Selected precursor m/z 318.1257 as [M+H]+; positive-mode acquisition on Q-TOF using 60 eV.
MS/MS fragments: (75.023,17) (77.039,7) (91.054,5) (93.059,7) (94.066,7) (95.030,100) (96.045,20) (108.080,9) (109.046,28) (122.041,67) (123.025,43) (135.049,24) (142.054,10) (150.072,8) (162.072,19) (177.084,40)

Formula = C16H16FN3O3
Groups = amide; alcohol; benzene ring; aryl fluoride
Smiles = C=CC(O)C(=O)N1CC(C)(c2nnc(-c3cccc(F)c3)o2)C1
Name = 1-{3-[5-(3-fluorophenyl)-1,3,4-oxadiazol-2-yl]-3-methylazetidin-1-yl}-2-hydroxybut-3-en-1-one
